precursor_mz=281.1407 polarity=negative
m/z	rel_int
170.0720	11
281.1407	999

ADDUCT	[M-H]-
FORMULA	C16H18N4O
SMILES	O=C(Nc1cnc(-c2ccccc2)nc1)C1CCNCC1
INSTRUMENT	Orbitrap ID-X
COLLISION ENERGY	NCE 20
